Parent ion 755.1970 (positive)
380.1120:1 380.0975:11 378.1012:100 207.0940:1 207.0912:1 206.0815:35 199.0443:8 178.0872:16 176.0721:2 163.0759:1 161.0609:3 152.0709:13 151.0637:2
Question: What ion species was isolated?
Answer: [2M+H]+
Question: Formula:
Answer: C18H19NO6S
Question: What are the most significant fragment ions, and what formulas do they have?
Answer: 378.1012 C18H20NO6S+; 206.0815 C11H12NO3+; 178.0872 C10H12NO2+
Question: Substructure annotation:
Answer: amide; sulfone; benzene ring
Question: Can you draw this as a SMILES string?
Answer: CC(Oc1ccc(S(C)(=O)=O)cc1)C(=O)Nc1ccc2c(c1)OCCO2
Question: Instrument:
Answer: Bruker timsTOF Pro 2
Question: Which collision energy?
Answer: 20/40/60 eV combined
Question: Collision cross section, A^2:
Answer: 255.4
